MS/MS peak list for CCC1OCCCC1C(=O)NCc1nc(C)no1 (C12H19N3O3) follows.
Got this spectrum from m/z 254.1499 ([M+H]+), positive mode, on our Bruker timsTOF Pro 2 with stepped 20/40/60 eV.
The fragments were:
Mid-size peaks: 67.054; 114.066; 196.109; 254.149
Big peaks: 71.049; 95.086; 113.096; 141.091
Ion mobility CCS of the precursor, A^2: 157.9
